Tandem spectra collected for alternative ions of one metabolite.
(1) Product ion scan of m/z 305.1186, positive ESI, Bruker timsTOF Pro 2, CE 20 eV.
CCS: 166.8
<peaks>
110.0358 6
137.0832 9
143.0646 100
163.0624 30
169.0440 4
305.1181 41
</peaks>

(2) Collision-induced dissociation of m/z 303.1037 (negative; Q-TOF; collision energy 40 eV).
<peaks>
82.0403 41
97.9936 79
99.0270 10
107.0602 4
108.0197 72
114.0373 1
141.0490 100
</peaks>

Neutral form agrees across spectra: 304.1113 from 305.1186 as [M+H]+, 304.1110 from 303.1037 as [M-H]-.
- Proposed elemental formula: C13H16N6OS
- Interpreted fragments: from the [M+H]+ precursor, 169.0440 C7H9N2OS+, 163.0624 C7H7N4O+, 143.0646 C6H11N2S+, 137.0832 C6H9N4+, 110.0358 C4H4N3O+
- Output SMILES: CCCc1csc(NC(=O)Nc2ccn(CCC#N)n2)n1
- Identity: 1-[1-(2-cyanoethyl)-1H-pyrazol-3-yl]-3-(4-propyl-1,3-thiazol-2-yl)urea
